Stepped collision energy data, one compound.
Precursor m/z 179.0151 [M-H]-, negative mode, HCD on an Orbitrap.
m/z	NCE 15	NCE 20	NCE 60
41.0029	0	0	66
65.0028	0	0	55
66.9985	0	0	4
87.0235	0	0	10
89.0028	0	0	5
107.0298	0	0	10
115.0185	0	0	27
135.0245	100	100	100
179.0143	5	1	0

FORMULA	C9H5FO3
SMILES	O=C(O)c1coc2cc(F)ccc12
